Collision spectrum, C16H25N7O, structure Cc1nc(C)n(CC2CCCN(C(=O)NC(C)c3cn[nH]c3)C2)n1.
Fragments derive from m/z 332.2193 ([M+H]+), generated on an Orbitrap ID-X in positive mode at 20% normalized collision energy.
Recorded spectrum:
strong (>30%): 238.1662
medium (5-30%): 95.0602 195.1603 221.1398 141.1021
